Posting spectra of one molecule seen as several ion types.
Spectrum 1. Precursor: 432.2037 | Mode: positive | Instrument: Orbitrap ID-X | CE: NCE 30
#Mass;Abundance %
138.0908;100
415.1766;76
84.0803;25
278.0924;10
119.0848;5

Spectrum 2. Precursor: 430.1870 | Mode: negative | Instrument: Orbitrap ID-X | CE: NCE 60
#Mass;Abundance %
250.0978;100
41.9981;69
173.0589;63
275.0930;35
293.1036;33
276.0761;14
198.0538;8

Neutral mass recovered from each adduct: 431.1964 from 432.2037 as [M+H]+, 431.1943 from 430.1870 as [M-H]-.
Formula	C24H25N5O3
Fragments	from the [M-H]- precursor, 293.1036 C16H13N4O2-, 275.0930 C16H11N4O-, 250.0978 C15H12N3O-, 173.0589 C9H7N3O-, 41.9981 CNO-
Smiles	c1cccc(Oc2ccc(-c3nn(C4CCCN(C(=O)C=C)C4)c(N)c3C(N)=O)cc2)c1
Name	Btk inhibitor 2
